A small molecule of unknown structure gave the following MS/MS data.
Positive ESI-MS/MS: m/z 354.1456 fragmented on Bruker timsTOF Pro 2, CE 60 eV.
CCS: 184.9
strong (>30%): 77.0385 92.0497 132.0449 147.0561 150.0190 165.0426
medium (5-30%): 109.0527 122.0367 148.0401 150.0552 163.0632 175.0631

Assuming [M+H]+, subtracting the adduct gives 354.1456 - 1.0073 = 353.1383 Da for the neutral.
Searched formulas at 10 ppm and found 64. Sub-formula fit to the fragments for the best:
C12H19N9O2S +0.2 ppm, 100%
C16H20FN3O5 -1.1 ppm, 100%
C19H19N3O4 +2.2 ppm, 100%
C17H24NO5P -2.5 ppm, 100%
C18H24ClNO4 -3.0 ppm, 100%
Result: C19H19N3O4 (+2.2 ppm, RDBE 12). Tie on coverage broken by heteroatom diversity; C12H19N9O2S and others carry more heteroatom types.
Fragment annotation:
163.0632 C9H9NO2+, loss of C10H11N2O2
150.0552 C8H8NO2+, loss of C11H12N2O2
147.0561 C8H7N2O+, loss of C11H13NO3
132.0449 C8H6NO+, loss of C11H14N2O3
109.0527 C6H7NO+, loss of C13H13N2O3
92.0497 C6H6N+, loss of C13H14N2O4
77.0385 C6H5+, loss of C13H15N3O4; phenyl
What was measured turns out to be COc1ccc(OC)c(NC(=O)CCn2ncc(=O)c3ccccc32)c1, i.e. C19H19N3O4.
